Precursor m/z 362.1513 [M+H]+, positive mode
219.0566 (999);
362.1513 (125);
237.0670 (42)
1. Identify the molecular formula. C18H20FN3O4
2. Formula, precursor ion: C18H21FN3O4+
3. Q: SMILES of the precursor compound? COC(=O)C1CCN(C(=O)c2nn(-c3ccc(F)cc3)cc2OC)CC1
4. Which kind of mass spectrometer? Orbitrap ID-X
5. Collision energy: NCE 30%
